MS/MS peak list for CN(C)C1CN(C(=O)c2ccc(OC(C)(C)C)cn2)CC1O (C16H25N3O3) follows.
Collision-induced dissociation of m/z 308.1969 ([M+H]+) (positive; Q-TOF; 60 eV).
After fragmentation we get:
94.0295 999
122.0247 94
112.0401 61
108.0454 50
76.0190 41
83.0614 24
CCS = 178.2
